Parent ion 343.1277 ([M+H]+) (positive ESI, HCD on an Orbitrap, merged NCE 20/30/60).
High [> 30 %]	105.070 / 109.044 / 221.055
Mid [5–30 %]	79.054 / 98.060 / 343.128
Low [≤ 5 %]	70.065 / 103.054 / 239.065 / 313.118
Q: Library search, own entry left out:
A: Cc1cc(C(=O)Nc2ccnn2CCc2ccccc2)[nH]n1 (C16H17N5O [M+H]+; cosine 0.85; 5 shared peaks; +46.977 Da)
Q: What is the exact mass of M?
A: 342.1202
Q: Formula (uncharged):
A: C19H19FN2OS
Q: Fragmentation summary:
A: 221.055 C11H10FN2S+, 105.070 C8H9+, 79.054 C6H7+
Q: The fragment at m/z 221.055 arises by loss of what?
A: C8H10O
Q: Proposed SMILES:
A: Cc1ccc(Cn2c(CO)cnc2SCc2ccccc2F)cc1
